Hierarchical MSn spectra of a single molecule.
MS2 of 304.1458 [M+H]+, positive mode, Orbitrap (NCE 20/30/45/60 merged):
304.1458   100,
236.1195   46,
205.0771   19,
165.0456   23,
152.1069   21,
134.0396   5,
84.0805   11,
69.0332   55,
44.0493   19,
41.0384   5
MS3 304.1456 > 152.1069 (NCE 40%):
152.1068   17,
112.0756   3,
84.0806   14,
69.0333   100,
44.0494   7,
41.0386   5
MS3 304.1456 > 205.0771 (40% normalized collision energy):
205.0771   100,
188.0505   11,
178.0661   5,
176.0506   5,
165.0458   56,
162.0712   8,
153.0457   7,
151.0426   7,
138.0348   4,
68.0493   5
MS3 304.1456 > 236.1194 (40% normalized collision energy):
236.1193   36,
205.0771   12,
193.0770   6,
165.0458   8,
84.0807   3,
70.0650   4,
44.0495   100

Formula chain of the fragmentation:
C16H19FN3O2+ -(C7H5FN2O)-> C9H14NO+
C16H19FN3O2+ -(C5H9NO)-> C11H10FN2O+
C16H19FN3O2+ -(C4H4O)-> C12H15FN3O+
- What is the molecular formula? C16H18FN3O2
- Can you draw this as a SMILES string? CN(CC1CN(c2nc3ccc(F)cc3o2)C1)C(=O)C1CC1
- Identify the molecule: N-{[1-(6-fluoro-1,3-benzoxazol-2-yl)azetidin-3-yl]methyl}-N-methylcyclopropanecarboxamide
